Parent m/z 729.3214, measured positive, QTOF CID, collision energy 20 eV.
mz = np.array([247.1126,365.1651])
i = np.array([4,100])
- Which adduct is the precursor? [2M+H]+
- From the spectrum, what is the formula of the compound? C17H24N4O3S
